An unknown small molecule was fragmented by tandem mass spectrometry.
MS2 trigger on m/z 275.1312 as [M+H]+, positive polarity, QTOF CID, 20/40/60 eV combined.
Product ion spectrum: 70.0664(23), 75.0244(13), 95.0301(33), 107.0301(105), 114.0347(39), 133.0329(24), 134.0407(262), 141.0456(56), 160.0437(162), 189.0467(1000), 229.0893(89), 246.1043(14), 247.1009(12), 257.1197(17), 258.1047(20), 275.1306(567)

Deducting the [M+H]+ adduct from the precursor gives 275.1312 - 1.0073 = 274.1239 Da.
The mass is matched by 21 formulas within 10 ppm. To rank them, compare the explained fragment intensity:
C14H15FN4O +3.4 ppm, 98%
C16H19ClN2 +0.9 ppm, 60%
C6H17ClF2N8 +2.4 ppm, 56%
Note: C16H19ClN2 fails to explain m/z 160.0437, but C14H15FN4O accounts for it as C9H5FN2+.
Fragment-based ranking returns C14H15FN4O; error = +3.4 ppm, RDBE = 9.
MS2 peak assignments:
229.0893 C12H10FN4+, loss of C2H6O
189.0467 C10H6FN2O+, loss of C4H10N2
160.0437 C9H5FN2+, loss of C5H11N2O
95.0301 C6H4F+, loss of C8H12N4O
Substructures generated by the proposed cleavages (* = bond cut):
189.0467 *C(=O)c1ccn(-c2cccc(F)c2)n1
160.0437 *c1ccn(-c2cccc(F)c2)n1
95.0301 *c1cccc(F)c1
Best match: NC1CCN(C(=O)c2ccn(-c3cccc(F)c3)n2)C1 [C14H15FN4O]
